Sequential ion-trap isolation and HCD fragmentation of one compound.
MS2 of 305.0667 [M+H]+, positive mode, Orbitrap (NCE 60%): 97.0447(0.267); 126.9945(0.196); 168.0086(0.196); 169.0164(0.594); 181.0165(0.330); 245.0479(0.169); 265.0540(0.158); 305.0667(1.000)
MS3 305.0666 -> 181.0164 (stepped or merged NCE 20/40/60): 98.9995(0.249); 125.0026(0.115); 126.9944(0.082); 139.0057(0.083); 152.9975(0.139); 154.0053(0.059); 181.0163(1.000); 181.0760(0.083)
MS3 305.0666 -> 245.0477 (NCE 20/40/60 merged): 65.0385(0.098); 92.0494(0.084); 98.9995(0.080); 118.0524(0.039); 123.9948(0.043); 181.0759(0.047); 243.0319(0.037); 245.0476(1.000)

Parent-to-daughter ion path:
C13H13ClF3N2O+ -(C5H7F3)-> C8H6ClN2O+
C13H13ClF3N2O+ -(F3H3)-> C13H10ClN2O+
{"formula": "C13H12ClF3N2O", "smiles": "FC(F)(F)C1CCN(c2nc3ccc(Cl)cc3o2)CC1"}
